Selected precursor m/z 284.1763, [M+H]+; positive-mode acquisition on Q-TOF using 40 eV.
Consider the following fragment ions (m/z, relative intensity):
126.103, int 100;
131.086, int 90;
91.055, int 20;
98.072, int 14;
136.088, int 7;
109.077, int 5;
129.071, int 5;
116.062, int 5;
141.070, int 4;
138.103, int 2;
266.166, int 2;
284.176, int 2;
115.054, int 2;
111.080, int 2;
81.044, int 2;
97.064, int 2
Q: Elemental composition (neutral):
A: C17H21N3O
Q: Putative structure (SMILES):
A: CCc1n[nH]c(NC(=O)C2CCc3ccccc3C2)c1C
